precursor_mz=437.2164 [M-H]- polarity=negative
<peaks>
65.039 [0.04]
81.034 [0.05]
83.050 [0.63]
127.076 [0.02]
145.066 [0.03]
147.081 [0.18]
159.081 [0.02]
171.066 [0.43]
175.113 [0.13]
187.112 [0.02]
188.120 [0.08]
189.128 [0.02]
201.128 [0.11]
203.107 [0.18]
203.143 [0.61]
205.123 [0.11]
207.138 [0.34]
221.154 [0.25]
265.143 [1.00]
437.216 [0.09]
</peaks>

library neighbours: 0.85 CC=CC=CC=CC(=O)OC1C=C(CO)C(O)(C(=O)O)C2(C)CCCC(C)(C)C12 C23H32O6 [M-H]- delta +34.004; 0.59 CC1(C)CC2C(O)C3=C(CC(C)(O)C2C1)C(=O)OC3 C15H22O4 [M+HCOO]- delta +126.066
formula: C23H34O8
precursor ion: C23H33O8-
fragments: 265.143 C15H21O4-; 203.143 C14H19O-; 83.050 C5H7O-
rdbe: 7
smiles: CC(O)C(O)C=CC=CC(=O)OC1C=C(C(=O)O)C(O)(CO)C2(C)CCCC(C)(C)C12
instrument: Orbitrap ID-X, MSn scans merged into one pseudo-MS2
collision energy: NCE 20/30/40/60 merged
